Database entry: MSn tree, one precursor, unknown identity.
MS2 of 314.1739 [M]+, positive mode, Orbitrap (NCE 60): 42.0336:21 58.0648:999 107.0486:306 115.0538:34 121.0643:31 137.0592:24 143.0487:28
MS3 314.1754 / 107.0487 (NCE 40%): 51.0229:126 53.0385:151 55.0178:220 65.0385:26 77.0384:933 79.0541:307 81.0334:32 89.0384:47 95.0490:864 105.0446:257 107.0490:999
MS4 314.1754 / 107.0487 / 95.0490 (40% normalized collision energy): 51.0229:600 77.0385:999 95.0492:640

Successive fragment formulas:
C19H24NO3+, minus C12H17NO2 gives C7H7O+, minus C gives C6H7O+
formula: C19H24NO3+
np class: Alkaloids; Tyrosine alkaloids; Isoquinoline alkaloids
smiles: COc1cc2c(cc1O)CC[N+](C)(C)C2Cc1ccc(O)cc1
name: Lotusine
reported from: Nelumbo nucifera, Magnolia officinalis
